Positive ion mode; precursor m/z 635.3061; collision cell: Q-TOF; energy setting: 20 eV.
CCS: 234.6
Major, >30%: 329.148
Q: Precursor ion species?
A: [2M+Na]+
Q: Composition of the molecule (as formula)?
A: C16H22N2O4
Q: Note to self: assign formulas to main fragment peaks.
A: 329.148 C16H22N2NaO4+
